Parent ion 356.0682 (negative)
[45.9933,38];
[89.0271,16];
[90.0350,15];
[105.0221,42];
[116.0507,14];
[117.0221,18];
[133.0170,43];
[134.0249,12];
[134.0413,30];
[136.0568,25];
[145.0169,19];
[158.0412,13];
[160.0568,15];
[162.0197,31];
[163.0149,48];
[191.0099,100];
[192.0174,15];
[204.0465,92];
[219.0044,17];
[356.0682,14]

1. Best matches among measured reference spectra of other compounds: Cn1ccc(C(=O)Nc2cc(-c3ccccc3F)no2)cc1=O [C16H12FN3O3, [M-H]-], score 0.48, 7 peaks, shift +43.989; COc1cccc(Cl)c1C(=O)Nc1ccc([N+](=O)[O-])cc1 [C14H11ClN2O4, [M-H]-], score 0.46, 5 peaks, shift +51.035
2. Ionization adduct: [M-H]-
3. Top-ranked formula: C17H12FN3O5
4. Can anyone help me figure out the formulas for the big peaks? 191.0099 C8H3N2O4-; 163.0149 C7H3N2O3-; 162.0197 C8H4NO3-; 136.0568 C8H7FN-; 134.0413 C8H5FN-; 133.0170 C7H3NO2-; 105.0221 C6H3NO-; 45.9933 NO2-
5. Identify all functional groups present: amide; nitro; benzene ring; aryl fluoride
6. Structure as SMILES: O=C(Cn1c(=O)oc2cc([N+](=O)[O-])ccc21)N1CCc2ccc(F)cc21
7. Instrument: Orbitrap ID-X, MSn scans merged into one pseudo-MS2
8. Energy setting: NCE 20/30/40/60 merged
